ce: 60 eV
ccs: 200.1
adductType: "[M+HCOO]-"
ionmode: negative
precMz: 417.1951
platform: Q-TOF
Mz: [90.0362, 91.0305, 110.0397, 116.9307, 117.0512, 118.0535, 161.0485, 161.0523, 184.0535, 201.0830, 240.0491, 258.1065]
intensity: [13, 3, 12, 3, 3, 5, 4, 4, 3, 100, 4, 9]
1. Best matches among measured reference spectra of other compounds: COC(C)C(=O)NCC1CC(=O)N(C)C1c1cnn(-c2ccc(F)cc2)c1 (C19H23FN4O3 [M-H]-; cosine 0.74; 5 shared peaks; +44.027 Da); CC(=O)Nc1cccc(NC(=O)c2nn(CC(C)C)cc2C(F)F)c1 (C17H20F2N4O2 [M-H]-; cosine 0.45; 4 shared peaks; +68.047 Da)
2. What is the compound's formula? C20H25FN4O2
3. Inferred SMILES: CN1C(=O)CC(CNC(=O)C(C)(C)C)C1c1cnn(-c2ccc(F)cc2)c1
